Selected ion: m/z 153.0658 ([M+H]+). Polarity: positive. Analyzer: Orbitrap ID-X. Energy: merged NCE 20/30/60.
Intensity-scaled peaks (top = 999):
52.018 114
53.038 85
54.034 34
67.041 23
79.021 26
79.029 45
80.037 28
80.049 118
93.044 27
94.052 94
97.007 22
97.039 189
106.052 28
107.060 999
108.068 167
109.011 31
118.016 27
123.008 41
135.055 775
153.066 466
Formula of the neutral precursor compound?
C7H8N2O2
SMILES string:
O=C(O)CCc1cnccn1
Which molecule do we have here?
3-(Pyrazin-2-yl)propanoic acid
